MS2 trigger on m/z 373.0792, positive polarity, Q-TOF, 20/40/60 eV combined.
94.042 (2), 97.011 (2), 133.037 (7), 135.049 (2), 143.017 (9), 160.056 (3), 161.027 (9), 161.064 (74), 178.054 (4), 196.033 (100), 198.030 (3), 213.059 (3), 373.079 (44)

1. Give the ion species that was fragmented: [M+H]+
2. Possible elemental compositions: C16H18ClFN2O3S (+2.3 ppm), C9H17F4N2O7P (+2.6 ppm), C16H18ClF5S (-5.0 ppm), C14H17F4O5P (-8.2 ppm); 171 CHNOPSFCl formulas within 10 ppm
3. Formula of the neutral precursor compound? C16H18ClFN2O3S
4. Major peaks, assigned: 196.033 C10H8ClFN+, 178.054 C6H12NO3S+
5. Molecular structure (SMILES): O=C(NCCc1c[nH]c2cc(F)c(Cl)cc12)C1CCCS(=O)(=O)C1
